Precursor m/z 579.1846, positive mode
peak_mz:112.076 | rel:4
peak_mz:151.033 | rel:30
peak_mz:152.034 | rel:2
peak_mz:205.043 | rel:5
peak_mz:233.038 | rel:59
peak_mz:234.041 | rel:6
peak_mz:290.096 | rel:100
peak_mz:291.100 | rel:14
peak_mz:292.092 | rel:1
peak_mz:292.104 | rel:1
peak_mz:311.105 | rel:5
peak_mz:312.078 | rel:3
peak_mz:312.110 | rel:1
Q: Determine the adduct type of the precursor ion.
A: [2M+H]+
Q: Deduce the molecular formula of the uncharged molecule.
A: C14H15N3O2S
Q: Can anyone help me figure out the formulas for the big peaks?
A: 233.038 C11H9N2O2S+; 205.043 C10H9N2OS+; 151.033 C7H7N2S+
Q: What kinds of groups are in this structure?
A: amide; lactam; benzene ring; thiazole
Q: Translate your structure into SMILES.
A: CCN1CC(C(=O)Nc2ccc3scnc3c2)CC1=O
Q: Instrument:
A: Bruker timsTOF Pro 2
Q: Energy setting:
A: 40 eV
Q: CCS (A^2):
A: 228.8
